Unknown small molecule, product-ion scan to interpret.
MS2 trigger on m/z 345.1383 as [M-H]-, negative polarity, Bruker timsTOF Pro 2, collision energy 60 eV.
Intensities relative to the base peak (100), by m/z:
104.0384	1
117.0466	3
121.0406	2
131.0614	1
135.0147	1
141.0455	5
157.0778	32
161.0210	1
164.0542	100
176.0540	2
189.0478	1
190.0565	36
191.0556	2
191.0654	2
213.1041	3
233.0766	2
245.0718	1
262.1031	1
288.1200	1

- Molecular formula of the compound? C17H22N4O2S
- Structure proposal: N#Cc1c(NC(=O)CCN2CCNC(=O)C2)sc2c1CCCCC2
